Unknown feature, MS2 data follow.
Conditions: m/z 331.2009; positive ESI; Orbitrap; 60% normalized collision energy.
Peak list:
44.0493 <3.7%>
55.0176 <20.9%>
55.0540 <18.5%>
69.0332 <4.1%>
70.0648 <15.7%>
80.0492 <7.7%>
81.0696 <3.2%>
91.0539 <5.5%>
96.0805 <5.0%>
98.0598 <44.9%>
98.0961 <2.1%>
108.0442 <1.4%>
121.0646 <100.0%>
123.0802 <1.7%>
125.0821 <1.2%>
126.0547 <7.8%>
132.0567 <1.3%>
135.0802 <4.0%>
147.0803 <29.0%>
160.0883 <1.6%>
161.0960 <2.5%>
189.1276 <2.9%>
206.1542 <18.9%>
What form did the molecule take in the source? [M+H]+. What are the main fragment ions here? 206.1542 C13H20NO+; 147.0803 C10H11O+; 126.0547 C6H8NO2+; 121.0646 C8H9O+; 98.0598 C5H8NO+; 70.0648 C4H8N+; 55.0540 C4H7+; 55.0176 C3H3O+. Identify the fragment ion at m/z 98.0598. C5H8NO+. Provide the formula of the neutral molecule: C19H26N2O3. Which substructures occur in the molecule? amide; lactam; methoxy; benzene ring; piperidine. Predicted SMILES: COc1ccc(CC2CCCN(C(=O)C3CCNC(=O)C3)C2)cc1.
